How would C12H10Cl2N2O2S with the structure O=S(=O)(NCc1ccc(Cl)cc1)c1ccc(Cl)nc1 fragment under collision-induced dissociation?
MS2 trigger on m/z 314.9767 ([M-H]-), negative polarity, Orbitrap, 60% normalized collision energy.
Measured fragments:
63.9618	34% (O2S-)
64.9696	100% (HO2S-)
89.0138	4%
90.0216	3%
111.9952	62% (C5H3ClN-)
127.9901	4%
155.9848	3%
175.9568	13% (C5H3ClNO2S-)
